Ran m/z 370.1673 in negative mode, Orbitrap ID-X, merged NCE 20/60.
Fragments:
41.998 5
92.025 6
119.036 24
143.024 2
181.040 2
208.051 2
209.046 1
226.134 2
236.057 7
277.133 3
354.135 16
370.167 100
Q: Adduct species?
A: [M-H]-
Q: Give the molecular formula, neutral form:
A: C22H21N5O
Q: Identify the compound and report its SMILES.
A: CC(C)(C)c1ccc(C(=O)Nc2cccc(-c3ccc4nncn4n3)c2)cc1
